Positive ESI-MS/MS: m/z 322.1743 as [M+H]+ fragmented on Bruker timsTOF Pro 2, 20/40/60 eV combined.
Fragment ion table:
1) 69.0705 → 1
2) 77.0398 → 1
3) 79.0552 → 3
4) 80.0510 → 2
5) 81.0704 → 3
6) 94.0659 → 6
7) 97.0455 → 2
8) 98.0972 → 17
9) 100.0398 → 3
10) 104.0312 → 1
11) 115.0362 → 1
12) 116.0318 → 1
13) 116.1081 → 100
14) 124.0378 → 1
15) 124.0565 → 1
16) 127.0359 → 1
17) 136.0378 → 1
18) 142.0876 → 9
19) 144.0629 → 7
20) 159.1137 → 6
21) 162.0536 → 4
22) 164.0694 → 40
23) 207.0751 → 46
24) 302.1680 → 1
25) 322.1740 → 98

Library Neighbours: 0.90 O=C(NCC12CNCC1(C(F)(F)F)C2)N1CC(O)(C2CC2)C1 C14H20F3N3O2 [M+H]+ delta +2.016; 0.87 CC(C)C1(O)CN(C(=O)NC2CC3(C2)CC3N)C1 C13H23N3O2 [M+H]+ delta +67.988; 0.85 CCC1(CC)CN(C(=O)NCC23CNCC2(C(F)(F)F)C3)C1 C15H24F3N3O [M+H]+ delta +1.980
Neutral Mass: 321.1664
Formula: C14H22F3N3O2
Fragments: 207.0751 C8H10F3N2O+, 164.0694 C9H10NO2+, 116.1081 C6H14NO+
Smiles: CC(C)C1(O)CN(C(=O)NCC23CNCC2(C(F)(F)F)C3)C1
